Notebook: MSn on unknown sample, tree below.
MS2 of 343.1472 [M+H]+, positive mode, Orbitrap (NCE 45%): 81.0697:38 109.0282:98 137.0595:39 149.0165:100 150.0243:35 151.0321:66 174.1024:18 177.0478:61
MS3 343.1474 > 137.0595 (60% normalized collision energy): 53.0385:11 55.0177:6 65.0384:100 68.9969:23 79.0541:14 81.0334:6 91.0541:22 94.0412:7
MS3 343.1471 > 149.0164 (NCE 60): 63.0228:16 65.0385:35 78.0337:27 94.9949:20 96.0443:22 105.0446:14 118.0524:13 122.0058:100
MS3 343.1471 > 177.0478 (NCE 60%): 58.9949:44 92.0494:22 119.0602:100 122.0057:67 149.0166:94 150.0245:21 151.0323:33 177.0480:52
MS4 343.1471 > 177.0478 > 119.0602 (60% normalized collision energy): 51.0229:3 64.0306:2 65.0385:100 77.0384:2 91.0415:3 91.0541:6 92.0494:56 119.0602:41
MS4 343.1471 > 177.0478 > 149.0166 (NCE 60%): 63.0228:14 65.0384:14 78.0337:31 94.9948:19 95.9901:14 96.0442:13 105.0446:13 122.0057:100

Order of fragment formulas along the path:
C19H23N2O2S+ -(C11H14N2S)-> C8H9O2+
C19H23N2O2S+ -(C12H18O2)-> C7H5N2S+
C19H23N2O2S+ -(C10H14O2)-> C9H9N2S+ -(C2H2S)-> C7H7N2+
C19H23N2O2S+ -(C10H14O2)-> C9H9N2S+ -(C2H4)-> C7H5N2S+
State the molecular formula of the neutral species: C19H22N2O2S
Annotation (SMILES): CCC(C)Oc1ccc(OCCSc2nc3ccccc3[nH]2)cc1
